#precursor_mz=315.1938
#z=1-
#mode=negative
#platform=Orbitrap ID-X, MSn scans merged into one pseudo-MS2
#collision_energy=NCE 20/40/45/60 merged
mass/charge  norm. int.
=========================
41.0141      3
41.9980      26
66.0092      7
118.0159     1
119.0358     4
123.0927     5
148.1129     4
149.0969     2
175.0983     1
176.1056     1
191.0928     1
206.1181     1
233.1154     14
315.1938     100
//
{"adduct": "[M-H]-", "formula": "C16H24N6O", "fragments": "233.1154 C10H13N6O-", "rdbe": "8", "name": "5,6-di(1-azepanyl)[1,2,5]oxadiazolo[3,4-b]pyrazine", "smiles": "C1CCCCN(c2nc3nonc3nc2N2CCCCCC2)C1"}
